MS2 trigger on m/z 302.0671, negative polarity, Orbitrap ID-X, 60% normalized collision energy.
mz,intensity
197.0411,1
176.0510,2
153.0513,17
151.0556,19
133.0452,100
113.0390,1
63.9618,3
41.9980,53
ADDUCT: [M-H]-
CANDIDATE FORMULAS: C13H15F2NO3S (+1.0 ppm), C13H13ClF3N3 (-2.1 ppm), C10H14ClN5O4 (+3.1 ppm), C14H8F3N5 (+3.9 ppm); 25 CHNOPSFCl formulas within 5 ppm
FORMULA: C13H15F2NO3S
GROUPS: amide; sulfonamide; benzene ring; aryl fluoride
SMILES: CCCS(=O)(=O)NC(=O)c1cc(C2CC2)c(F)cc1F
NAME: 5-Cyclopropyl-2,4-difluoro-N-(propylsulfonyl)benzamide
